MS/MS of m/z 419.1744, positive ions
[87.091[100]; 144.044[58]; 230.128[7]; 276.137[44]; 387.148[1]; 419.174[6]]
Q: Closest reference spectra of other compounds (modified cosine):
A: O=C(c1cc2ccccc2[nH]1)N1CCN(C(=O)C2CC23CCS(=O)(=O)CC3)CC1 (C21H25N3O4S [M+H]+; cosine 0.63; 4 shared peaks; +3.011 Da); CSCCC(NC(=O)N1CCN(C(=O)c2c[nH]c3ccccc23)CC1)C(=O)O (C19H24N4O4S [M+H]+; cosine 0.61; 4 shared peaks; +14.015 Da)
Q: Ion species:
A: [M+H]+
Q: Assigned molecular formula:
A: C20H26N4O4S
Q: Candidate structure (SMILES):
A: COC(=O)C(CCSC)NC(=O)N1CCN(C(=O)c2c[nH]c3ccccc23)CC1
Q: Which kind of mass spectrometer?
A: Orbitrap ID-X
Q: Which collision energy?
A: NCE 15
